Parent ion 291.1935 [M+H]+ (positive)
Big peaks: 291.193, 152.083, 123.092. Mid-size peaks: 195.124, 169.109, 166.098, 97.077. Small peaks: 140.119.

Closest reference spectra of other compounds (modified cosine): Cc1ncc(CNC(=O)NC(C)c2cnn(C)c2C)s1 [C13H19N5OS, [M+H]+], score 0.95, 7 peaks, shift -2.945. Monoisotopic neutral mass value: 290.1855. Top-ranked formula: C14H22N6O. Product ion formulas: 195.124 C9H15N4O+, 169.109 C7H13N4O+, 152.083 C7H10N3O+, 123.092 C7H11N2+, 97.077 C5H9N2+. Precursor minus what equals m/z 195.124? C5H8N2. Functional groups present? urea; pyrazole. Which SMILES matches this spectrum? c1(CC)nn(C)cc1NC(=O)NC(C)c1cnn(C)c1C. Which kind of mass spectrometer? Bruker timsTOF Pro 2. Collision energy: 20 eV. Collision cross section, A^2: 173.8.
